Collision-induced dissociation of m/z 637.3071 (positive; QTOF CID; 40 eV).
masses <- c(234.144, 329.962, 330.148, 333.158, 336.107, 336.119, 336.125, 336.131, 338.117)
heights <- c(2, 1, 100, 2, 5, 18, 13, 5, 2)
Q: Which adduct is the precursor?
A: [2M+Na]+
Q: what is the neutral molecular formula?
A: C17H22FNO3
Q: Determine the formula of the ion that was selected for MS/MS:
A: C34H44F2N2NaO6+
Q: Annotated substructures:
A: carboxylic acid; amide; benzene ring; piperidine; aryl fluoride
Q: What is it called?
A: 1-[4-(2-fluorophenyl)-2-methylbutanoyl]piperidine-3-carboxylic acid
Q: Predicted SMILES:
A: CC(CCc1ccccc1F)C(=O)N1CCCC(C(=O)O)C1
